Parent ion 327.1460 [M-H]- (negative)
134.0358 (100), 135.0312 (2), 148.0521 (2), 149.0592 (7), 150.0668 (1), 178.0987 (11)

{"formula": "C17H20N4O3", "fragments": "178.0987 C9H12N3O-", "smiles": "CCC(CC)c1cc(NC(=O)c2cccc3c2oc(=O)n3C)[nH]n1", "name": "3-methyl-2-oxo-N-[3-(pentan-3-yl)-1H-pyrazol-5-yl]-2,3-dihydro-1,3-benzoxazole-7-carboxamide", "instrument": "Bruker timsTOF Pro 2", "collision_energy": "60 eV", "ccs": "198.5"}
